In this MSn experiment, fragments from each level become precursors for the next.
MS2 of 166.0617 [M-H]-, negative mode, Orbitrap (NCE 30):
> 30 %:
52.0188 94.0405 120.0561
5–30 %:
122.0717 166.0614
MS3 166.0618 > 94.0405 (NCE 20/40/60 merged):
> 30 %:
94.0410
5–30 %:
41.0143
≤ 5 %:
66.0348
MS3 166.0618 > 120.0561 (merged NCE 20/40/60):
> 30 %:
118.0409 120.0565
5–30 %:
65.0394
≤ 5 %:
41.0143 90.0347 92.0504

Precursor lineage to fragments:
C7H8N3O2- -(C3H4O2)-> C4H4N3-
C7H8N3O2- -(CH2O2)-> C6H6N3-
- Determine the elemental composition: C7H9N3O2
- Deduced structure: O=C(O)C1CCCc2ncnn21
